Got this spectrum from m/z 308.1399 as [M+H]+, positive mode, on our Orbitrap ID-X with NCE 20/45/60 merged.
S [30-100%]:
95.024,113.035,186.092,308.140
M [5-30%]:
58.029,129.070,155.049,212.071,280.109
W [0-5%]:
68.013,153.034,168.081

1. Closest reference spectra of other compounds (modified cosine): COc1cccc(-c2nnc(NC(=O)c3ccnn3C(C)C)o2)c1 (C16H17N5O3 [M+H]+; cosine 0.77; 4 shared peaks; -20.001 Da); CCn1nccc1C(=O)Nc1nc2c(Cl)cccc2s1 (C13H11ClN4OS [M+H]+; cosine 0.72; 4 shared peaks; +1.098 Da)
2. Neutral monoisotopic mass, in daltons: 307.1321
3. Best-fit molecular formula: C18H17N3O2
4. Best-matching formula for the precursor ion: C18H18N3O2+
5. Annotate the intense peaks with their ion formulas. 212.071 C13H10NO2+; 186.092 C12H12NO+; 129.070 C10H9+; 95.024 C4H3N2O+; 58.029 C2H4NO+
6. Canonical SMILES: c1(C2(O)CCn3cncc32)ccc2cc(C(=O)NC)ccc2c1
7. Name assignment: Orteronel
